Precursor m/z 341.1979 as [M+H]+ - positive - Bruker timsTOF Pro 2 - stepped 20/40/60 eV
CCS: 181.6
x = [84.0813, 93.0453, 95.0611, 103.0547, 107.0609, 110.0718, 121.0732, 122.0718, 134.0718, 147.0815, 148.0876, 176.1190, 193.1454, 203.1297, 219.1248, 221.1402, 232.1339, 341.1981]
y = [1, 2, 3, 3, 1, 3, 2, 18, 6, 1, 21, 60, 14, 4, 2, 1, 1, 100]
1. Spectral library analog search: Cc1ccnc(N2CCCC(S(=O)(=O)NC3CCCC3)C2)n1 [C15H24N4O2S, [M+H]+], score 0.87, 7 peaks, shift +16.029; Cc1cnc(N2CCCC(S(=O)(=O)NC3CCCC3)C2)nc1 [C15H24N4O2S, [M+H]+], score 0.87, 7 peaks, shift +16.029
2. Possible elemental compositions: C19H24N4O2 (+2.1 ppm), C15H29FO7 (+2.6 ppm), C14H22F2N8 (-8.6 ppm); 39 CHNOPSFCl formulas within 10 ppm
3. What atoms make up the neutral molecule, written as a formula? C19H24N4O2
4. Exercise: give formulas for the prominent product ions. 176.1190 C10H14N3+, 148.0876 C8H10N3+, 122.0718 C6H8N3+
5. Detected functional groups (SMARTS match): amide; alcohol; benzene ring; piperidine
6. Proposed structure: Cc1ccc(N2CCCC(NC(=O)C(O)Cc3ccccc3)C2)nn1
